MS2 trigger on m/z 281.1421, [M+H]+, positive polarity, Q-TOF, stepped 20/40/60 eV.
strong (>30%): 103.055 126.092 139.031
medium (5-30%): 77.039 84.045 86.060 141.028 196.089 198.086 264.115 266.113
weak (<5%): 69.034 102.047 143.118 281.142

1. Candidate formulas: C10H18F2N4O3 (+0.5 ppm), C12H24O5S (+1.4 ppm), C15H21ClN2O (+2.1 ppm), C12H21FO6 (+9.3 ppm); 21 CHNOPSFCl formulas within 10 ppm
2. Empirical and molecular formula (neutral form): C15H21ClN2O
3. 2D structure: CC(c1ccccc1Cl)N(C(=O)CCCN)C1CC1
